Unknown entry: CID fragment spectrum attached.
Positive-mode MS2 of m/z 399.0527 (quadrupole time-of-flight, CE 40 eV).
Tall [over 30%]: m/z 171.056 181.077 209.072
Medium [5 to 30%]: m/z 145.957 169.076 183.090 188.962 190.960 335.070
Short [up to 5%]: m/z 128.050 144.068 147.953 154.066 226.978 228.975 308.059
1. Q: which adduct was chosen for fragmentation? [M+H]+
2. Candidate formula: C18H12Cl2N6O
3. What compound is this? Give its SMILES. Cc1c(C(=O)Nc2cc(Cl)c(Cl)cn2)nnn1-c1cccc2cnccc12
